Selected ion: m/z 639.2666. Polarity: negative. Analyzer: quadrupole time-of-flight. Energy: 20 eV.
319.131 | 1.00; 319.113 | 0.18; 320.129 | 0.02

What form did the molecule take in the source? [2M-H]-. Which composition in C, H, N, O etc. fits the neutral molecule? C16H20N2O5. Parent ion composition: C32H39N4O10-.
